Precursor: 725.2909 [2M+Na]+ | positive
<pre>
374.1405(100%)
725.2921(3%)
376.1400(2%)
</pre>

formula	C18H25NO4S
fragments	374.1405 C18H25NNaO4S+
rdbe	7
instrument	Bruker timsTOF Pro 2
collision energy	20 eV
ccs	274.3
